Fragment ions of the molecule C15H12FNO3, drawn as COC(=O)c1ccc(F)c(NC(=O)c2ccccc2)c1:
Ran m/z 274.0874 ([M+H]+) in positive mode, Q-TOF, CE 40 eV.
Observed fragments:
77.0388 48
105.0338 100
138.0357 4
168.0466 3
194.0610 5
196.0561 6
222.0576 3
242.0615 6
